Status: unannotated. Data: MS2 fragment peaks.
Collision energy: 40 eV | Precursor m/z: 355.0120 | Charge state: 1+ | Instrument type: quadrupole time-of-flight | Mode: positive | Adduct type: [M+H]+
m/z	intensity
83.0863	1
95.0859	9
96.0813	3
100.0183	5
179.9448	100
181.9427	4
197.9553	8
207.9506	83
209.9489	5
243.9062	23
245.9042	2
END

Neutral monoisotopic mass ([M+H]+): 355.0120 - 1.0073 = 354.0047 Da
The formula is C14H15BrN2O2S (+2.7 ppm, RDBE 8).
Subformula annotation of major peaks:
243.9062 C7H3BrNO2S+, loss of C7H13N
179.9448 C7H3BrN+, loss of C7H13NO2S
100.0183 C7H2N+, loss of C7H14BrNO2S
96.0813 C6H10N+, loss of C8H6BrNO2S
95.0859 C7H11+, loss of C7H5BrN2O2S
Pretty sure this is c1cc(C#N)c(Br)cc1S(=O)(=O)N1CCC(C)=C(C)C1 - formula checks out as C14H15BrN2O2S.
